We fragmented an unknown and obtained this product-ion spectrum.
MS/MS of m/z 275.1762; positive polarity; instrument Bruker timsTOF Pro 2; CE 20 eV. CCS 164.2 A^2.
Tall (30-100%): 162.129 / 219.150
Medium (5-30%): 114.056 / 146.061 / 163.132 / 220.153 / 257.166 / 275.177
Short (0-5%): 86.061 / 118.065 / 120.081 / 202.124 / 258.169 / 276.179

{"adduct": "[M+H]+", "neutral_losses": "H2O (water) to 257.166", "formula": "C16H22N2O2", "smiles": "CCC(=O)NCC(=O)N1CCCC(C)c2ccccc21"}
